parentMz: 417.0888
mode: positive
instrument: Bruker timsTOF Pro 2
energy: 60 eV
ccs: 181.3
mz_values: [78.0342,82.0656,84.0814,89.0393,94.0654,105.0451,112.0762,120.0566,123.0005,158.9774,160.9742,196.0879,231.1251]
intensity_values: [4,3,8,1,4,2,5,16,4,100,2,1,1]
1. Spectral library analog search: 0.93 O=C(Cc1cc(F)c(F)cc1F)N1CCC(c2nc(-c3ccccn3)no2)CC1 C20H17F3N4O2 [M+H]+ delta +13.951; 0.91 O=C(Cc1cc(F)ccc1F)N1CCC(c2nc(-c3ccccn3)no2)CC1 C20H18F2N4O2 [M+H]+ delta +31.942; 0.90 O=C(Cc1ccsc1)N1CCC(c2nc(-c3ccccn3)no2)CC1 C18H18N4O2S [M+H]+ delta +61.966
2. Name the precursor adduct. [M+H]+
3. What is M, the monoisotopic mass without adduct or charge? 416.0807
4. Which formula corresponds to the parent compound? C20H18Cl2N4O2
5. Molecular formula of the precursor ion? C20H19Cl2N4O2+
6. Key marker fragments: 84.0814 = tetrahydropyridinium (piperidine type)
7. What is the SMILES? O=C(Cc1c(Cl)cccc1Cl)N1CCC(c2nc(-c3ccccn3)no2)CC1
